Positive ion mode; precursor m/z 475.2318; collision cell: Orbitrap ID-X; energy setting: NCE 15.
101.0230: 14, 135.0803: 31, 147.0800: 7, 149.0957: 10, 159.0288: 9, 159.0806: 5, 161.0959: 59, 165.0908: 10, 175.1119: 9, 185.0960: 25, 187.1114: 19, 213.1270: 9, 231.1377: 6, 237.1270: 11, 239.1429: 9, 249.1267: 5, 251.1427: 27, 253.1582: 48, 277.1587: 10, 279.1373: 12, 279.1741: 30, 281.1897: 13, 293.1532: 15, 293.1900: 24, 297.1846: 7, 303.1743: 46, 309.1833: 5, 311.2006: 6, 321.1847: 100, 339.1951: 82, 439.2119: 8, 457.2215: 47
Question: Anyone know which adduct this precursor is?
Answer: [M+H]+
Question: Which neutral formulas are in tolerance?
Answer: C21H43ClO5S2 (+1.0 ppm), C20H27FN10O3 (-1.3 ppm), C26H34O8 (-1.8 ppm), C17H28F2N10O4 (-3.8 ppm); 97 CHNOPSFCl formulas within 5 ppm
Question: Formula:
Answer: C26H34O8
Question: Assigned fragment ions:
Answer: 457.2215 C26H33O7+; 339.1951 C22H27O3+; 321.1847 C22H25O2+; 303.1743 C22H23O+; 279.1741 C20H23O+; 253.1582 C18H21O+; 161.0959 C11H13O+; 135.0803 C9H11O+
Question: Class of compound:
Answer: Pregnane steroids
Question: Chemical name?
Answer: Methylprednisolone hemisuccinate
Question: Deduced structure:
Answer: CC1CC2C(C(O)CC3(C)C2CCC3(O)C(=O)COC(=O)CCC(=O)O)C2(C)C=CC(=O)C=C12
